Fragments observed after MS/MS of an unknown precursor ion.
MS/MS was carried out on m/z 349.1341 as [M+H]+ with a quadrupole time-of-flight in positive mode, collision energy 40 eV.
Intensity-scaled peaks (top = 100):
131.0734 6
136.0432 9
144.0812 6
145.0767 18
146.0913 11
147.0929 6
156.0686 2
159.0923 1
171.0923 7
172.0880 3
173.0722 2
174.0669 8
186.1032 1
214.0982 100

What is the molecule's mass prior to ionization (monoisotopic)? 348.1256. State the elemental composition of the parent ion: C16H21N4O3S+. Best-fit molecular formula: C16H20N4O3S. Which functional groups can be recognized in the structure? urea; benzene ring; pyrazole. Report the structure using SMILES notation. Cc1ccc(-n2nc(NC(=O)N3CCS(=O)(=O)CC3)cc2C)cc1.
